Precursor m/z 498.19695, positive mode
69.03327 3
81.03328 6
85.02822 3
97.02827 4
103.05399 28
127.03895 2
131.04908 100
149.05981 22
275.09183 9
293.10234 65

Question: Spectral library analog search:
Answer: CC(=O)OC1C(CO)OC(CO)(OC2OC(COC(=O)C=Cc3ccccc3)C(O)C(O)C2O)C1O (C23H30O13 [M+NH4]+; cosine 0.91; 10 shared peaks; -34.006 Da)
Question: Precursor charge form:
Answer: [M+NH4]+
Question: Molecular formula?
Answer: C23H28O11
Question: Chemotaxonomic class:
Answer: Fatty Acyls / Fatty acyl glycosides
Question: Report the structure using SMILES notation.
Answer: COC(=O)C1=CC(O)C(O)C(OC2OC(COC(=O)C=Cc3ccccc3)C(O)C(O)C2O)C1
Question: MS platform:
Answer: Orbitrap ID-X
Question: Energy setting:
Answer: NCE 15/20/60 merged
